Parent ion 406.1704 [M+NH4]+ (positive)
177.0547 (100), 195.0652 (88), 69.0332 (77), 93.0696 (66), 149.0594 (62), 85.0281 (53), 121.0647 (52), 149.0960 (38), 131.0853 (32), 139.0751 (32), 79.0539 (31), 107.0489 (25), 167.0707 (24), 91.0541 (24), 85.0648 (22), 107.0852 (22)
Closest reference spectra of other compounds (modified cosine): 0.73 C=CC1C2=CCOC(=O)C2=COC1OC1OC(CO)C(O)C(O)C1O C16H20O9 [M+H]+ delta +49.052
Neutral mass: 388.1369
Give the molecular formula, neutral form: C17H24O10
From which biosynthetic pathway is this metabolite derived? Terpenoids / Monoterpenoids / Iridoids monoterpenoids
Substance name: Verbenalin
Tentative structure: COC(=O)C1=COC(OC2OC(CO)C(O)C(O)C2O)C2C(C)CC(=O)C12
Anyone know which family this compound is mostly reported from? Verbenaceae
Instrument: Orbitrap ID-X
Collision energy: NCE 60
